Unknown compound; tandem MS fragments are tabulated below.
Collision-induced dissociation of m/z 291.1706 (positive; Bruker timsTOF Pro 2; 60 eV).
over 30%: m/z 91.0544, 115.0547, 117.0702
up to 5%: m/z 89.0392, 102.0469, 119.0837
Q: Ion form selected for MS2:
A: [M+H]+
Q: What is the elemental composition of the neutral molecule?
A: C16H22N2O3
Q: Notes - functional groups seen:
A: amide, tertiary amine, benzene ring, morpholine
Q: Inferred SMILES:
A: CNC(=O)C1CN(Cc2cccc3c2CCOC3)CCO1
